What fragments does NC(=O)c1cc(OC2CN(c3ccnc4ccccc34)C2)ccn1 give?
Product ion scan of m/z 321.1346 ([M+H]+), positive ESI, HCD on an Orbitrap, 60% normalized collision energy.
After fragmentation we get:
30-100%: m/z 183.0914 [C12H11N2+]; 182.0836 [C12H10N2+]; 168.0679 [C11H8N2+]; 157.0757 [C10H9N2+]; 156.0677 [C10H8N2+]
5-30%: m/z 197.0595; 181.0759 [C12H9N2+]; 156.0807 [C11H10N+]; 155.0600 [C10H7N2+]; 154.0648 [C11H8N+]; 150.0546 [C8H8NO2+]; 145.0758 [C9H9N2+]; 142.0650 [C10H8N+]; 130.0649 [C9H8N+]; 128.0492 [C9H6N+]; 121.0646
